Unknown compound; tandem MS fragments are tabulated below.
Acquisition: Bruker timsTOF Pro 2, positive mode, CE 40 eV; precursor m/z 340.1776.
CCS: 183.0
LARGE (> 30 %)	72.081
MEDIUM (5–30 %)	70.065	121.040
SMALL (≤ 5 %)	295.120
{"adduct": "[M+H]+", "precursor_ion": "C18H22N5O2+", "formula": "C18H21N5O2", "smiles": "Cc1ccc(NC(=O)c2cnn(CCN(C)C)c2)cc1-c1ncco1", "name": "1-[2-(dimethylamino)ethyl]-N-[4-methyl-3-(1,3-oxazol-2-yl)phenyl]-1H-pyrazole-4-carboxamide"}
